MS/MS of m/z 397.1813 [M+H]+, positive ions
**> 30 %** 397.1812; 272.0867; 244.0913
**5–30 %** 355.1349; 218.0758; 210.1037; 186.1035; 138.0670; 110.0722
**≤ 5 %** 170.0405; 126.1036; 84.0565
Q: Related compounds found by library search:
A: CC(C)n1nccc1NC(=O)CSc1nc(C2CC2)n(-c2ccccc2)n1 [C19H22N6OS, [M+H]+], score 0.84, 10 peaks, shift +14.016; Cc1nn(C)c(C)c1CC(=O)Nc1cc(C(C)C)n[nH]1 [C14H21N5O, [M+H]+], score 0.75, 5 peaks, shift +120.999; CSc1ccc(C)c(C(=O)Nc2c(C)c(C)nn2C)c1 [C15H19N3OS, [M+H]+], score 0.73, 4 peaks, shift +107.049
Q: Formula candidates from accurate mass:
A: C16H26F6O4 (+1.2 ppm), C20H24N6OS (+2.0 ppm), C12H28N8O3S2 (+3.6 ppm), C16H29F5O3S (-4.4 ppm); 107 CHNOPSFCl formulas within 10 ppm
Q: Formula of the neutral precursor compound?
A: C20H24N6OS
Q: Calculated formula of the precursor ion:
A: C20H25N6OS+
Q: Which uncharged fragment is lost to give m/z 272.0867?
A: C6H11N3
Q: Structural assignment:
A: CC(Sc1nc(C2CC2)n(-c2ccccc2)n1)C(=O)Nc1ccnn1C(C)C
Q: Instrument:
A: Bruker timsTOF Pro 2
Q: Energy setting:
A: 20/40/60 eV combined
Q: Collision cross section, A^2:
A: 199.0
